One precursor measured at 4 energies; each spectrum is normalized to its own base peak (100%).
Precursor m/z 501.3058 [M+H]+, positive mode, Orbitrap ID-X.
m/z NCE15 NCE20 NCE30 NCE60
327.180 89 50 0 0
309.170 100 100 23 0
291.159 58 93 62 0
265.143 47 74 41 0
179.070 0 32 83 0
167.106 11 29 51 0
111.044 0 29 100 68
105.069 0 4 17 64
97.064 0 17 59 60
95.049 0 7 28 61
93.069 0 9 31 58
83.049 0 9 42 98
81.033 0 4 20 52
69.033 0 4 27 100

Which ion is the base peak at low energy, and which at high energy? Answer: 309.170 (C17H25O5+) and 69.033 (C4H5O+), respectively.
Main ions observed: 327.180 C17H27O6+, 309.170 C17H25O5+, 291.159 C17H23O4+, 265.143 C15H21O4+, 179.070 C10H11O3+, 167.106 C10H15O2+, 111.044 C6H7O2+, 105.069 C8H9+. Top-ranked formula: C26H44O9. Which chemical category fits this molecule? Lipids and lipid-like molecules > Fatty Acyls > Fatty acids and conjugates. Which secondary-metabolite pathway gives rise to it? Polyketides > Linear polyketides > Open-chain polyketides. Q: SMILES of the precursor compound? CC(=CC(=O)OCCCCCCCCC(=O)O)CC1OCC(CC2OC2C(C)C(C)O)C(O)C1O. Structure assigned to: Mupirocin.
